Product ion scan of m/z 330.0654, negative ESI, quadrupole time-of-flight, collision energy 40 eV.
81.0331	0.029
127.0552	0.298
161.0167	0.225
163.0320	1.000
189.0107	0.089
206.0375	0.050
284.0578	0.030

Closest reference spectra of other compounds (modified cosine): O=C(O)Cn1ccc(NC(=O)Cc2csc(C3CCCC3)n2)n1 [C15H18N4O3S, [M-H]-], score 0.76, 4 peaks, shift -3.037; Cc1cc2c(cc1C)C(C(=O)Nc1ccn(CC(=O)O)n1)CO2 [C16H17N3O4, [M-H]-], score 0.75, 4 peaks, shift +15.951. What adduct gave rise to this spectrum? [M-H]-. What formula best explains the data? C16H14ClN3O3. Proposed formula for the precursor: C16H13ClN3O3-. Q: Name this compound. 2-(3-{4-chloro-1H,1aH,6H,6aH-cyclopropa[a]indene-1-amido}-1H-pyrazol-1-yl)acetic acid. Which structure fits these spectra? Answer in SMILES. O=C(O)Cn1ccc(NC(=O)C2C3Cc4cc(Cl)ccc4C32)n1.
